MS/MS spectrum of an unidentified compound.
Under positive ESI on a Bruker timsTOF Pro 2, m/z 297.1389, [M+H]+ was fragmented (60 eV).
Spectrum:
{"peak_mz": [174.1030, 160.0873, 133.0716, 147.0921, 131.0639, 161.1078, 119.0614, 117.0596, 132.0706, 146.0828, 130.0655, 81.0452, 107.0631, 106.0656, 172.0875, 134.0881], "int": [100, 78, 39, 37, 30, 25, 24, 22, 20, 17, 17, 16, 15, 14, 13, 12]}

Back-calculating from [M+H]+, 297.1389 - 1.0073 yields a neutral mass of 296.1316 Da.
Candidate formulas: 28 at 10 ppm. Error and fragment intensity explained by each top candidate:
C8H15F3N8O -1.6 ppm, 91%
C13H20N4O2S +3.1 ppm, 100%
C8H18F2N8S -9.1 ppm, 87%
Checked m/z 131.0639 again - fits C5H11N2S+ under C13H20N4O2S, nothing fits under C8H15F3N8O.
Formula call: C13H20N4O2S | +3.1 ppm | RDBE 6
Top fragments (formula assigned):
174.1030 C10H12N3+, loss of C3H9NO2S
161.1078 C10H13N2+, loss of C3H8N2O2S
160.0873 C9H10N3+, loss of C4H11NO2S
147.0921 C9H11N2+, loss of C4H10N2O2S
132.0706 C5H12N2S+, loss of C8H9N2O2
131.0639 C5H11N2S+, loss of C8H10N2O2
119.0614 C7H7N2+, loss of C6H14N2O2S
Each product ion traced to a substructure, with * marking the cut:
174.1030 *N1C2C=C(c3ccnn3*)CC1CC2
119.0614 *C=C(C*)c1ccnn1C
Hit: N,N-dimethyl-3-(1-methyl-1H-pyrazol-5-yl)-8-azabicyclo[3.2.1]oct-2-ene-8-sulfonamide, C13H20N4O2S, CN(C)S(=O)(=O)N1C2C=C(c3ccnn3C)CC1CC2
